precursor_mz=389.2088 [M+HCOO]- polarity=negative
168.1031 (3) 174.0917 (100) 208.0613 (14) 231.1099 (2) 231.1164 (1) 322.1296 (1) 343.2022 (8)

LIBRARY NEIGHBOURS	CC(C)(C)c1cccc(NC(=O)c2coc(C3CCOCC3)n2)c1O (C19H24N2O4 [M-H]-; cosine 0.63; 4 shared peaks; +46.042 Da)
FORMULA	C20H28N2O3
FRAGMENTS	343.2022 C20H27N2O3-, 174.0917 C11H12NO-
GROUPS	amide, lactam, alcohol, benzene ring
SMILES	OC1(CNC(=O)Cc2cccc(N3CCCC3=O)c2)CCCC1(C)C
INSTRUMENT	Bruker timsTOF Pro 2
COLLISION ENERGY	40 eV
CCS	193.4
